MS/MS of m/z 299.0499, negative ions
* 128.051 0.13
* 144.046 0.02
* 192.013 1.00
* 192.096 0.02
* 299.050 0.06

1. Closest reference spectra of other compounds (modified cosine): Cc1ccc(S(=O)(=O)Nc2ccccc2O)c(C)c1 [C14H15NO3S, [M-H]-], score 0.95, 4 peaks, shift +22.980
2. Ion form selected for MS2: [M-H]-
3. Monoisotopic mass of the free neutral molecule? 300.0569
4. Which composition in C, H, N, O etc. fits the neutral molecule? C15H12N2O3S
5. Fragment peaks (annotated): 192.013 C9H6NO2S-; 128.051 C9H6N-
6. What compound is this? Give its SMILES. O=S(=O)(Nc1ccccc1O)c1cccc2ncccc12
7. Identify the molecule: N-(2-hydroxyphenyl)quinoline-5-sulfonamide
8. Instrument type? Bruker timsTOF Pro 2
9. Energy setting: 20 eV
10. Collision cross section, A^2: 162.4
